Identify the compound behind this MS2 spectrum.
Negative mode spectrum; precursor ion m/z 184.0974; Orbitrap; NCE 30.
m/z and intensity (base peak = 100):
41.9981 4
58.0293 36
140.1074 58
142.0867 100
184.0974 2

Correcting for [M-H]-, the parent compound comes out at 184.0974 + 1.0073 = 185.1047 Da.
Lone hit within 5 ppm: C9H15NO3; error -2.8 ppm; RDBE 3.
Major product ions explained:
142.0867 C7H12NO2-, loss of ketene (C2H2O)
140.1074 C8H14NO-, loss of carbon dioxide (CO2)
58.0293 C2H4NO-, loss of C7H10O2
41.9981 CNO-, loss of C8H14O2; cyanate
Product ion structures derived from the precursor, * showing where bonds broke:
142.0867 *N1CCCCC1CC(=O)O
140.1074 *CC1CCCCN1C(C)=O
58.0293 *N(*)C(C)=O
Identification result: 1-Acetyl-2-piperidineacetic Acid (C9H15NO3) with SMILES CC(=O)N1CCCCC1CC(=O)O.
